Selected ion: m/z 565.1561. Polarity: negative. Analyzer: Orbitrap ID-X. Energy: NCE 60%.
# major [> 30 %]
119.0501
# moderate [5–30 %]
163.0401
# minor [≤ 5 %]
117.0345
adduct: [M+HCOO]-
candidate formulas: C25H28O12 (-0.3 ppm), C21H27ClF6N2O4 (+3.0 ppm), C27H28ClF3N2OS (+3.1 ppm); 261 CHNOPSFCl formulas within 5 ppm
formula: C25H28O12
class: Phenylpropanoids and polyketides > Tannins > Hydrolyzable tannins
smiles: COc1cc(C(=O)OCC2OC(Oc3ccccc3C=CC(=O)O)C(O)C(O)C2O)cc(OC)c1OC
